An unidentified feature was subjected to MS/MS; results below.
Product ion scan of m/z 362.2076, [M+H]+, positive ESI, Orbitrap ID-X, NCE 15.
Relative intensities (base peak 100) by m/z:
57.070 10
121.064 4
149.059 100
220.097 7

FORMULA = C19H27N3O4
SMILES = CCOc1ccccc1C(=O)N(C)Cc1nc(C(C)OCC(C)C)no1
